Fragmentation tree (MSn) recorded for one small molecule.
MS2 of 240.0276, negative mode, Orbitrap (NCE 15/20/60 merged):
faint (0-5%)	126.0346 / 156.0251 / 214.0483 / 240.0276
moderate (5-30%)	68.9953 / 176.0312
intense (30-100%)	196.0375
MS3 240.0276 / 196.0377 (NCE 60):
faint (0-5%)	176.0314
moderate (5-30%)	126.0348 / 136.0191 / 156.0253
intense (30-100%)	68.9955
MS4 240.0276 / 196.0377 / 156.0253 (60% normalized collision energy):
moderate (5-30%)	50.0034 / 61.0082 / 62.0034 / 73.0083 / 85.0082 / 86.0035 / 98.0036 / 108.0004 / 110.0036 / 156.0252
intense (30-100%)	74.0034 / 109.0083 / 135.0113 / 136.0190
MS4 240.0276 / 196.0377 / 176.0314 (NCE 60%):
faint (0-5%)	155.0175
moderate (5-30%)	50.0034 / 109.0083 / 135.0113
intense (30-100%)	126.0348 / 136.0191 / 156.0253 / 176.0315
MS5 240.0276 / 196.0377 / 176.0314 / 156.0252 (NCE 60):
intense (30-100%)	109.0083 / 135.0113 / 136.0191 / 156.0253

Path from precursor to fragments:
C11H5F3NO2-, minus CO2 gives C10H5F3N-, minus F2H2 gives C10H3FN-
C11H5F3NO2-, minus CO2 gives C10H5F3N-, minus FH gives C10H4F2N-, minus FH gives C10H3FN-
Which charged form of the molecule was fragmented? [M-H]-
Q: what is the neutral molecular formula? C11H6F3NO2
Propose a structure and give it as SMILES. O=C(O)c1cnc2ccccc2c1C(F)(F)F
Q: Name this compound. 4-(trifluoromethyl)quinoline-3-carboxylic Acid
